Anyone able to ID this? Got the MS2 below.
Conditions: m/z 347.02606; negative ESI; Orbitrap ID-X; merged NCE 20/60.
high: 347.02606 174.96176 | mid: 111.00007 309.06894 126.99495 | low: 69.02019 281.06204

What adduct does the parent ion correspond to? [M-H]-. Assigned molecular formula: C16H13ClN2O3S. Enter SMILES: Cc1ccccc1-c1noc(CS(=O)(=O)c2ccc(Cl)cc2)n1.
